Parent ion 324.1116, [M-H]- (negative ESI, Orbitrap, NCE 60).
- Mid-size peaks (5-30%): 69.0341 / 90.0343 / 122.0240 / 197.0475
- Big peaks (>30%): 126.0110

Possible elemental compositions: C10H21Cl2N7O (+1.3 ppm), C15H20ClN3O3 (-1.4 ppm), C11H18F3N5OS (+1.4 ppm); 24 CHNOPSFCl formulas within 5 ppm. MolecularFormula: C15H20ClN3O3. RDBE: 7. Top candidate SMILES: N1(C(C)C(=O)Nc2ccccc2Cl)CCC(O)(C(N)=O)CC1.
